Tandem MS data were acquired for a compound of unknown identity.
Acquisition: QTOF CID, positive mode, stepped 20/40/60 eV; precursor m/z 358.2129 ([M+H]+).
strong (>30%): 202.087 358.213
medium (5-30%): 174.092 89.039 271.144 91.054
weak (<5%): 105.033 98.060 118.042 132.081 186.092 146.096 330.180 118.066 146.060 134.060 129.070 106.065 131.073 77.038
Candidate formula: C20H27N3O3
Structural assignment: O=C1CCCN1Cc1ccc(C(=O)N2CCC(N3CCOCC3)C2)cc1
